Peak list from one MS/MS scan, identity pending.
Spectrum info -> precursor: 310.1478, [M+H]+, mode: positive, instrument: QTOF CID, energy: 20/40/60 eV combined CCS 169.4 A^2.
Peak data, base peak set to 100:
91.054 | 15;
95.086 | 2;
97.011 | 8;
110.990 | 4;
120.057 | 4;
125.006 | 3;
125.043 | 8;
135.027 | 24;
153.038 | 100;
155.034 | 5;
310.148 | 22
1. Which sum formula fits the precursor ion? C16H24NO3S+
2. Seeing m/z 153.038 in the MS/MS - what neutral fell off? C8H15NO2
3. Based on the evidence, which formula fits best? C16H23NO3S
4. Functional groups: carboxylic acid; amide; piperidine; thiophene
5. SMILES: CC(C)c1ccsc1C(=O)N1CCCC(CCC(=O)O)C1
